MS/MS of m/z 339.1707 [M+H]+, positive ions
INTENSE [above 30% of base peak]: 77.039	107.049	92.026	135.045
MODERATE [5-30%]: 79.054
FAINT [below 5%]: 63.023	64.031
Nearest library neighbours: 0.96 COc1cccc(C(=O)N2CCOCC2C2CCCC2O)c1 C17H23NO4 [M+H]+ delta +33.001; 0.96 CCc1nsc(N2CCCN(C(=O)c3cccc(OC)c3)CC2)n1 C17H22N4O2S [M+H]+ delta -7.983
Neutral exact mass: 338.1630
Which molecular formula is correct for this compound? C20H22N2O3
Give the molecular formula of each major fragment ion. 107.049 C7H7O+, 92.026 C6H4O+, 77.039 C6H5+
Neutral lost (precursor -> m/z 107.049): C13H16N2O2
Motif-indicating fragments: 135.045 = methylenedioxybenzyl or methoxybenzoyl; 77.039 = phenyl
Which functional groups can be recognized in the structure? amide; methoxy; benzene ring; piperidine
What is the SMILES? COc1cccc(C(=O)N2CCC(C(=O)Nc3ccccc3)CC2)c1
Instrument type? Bruker timsTOF Pro 2
Collision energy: 60 eV
Collision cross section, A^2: 186.1
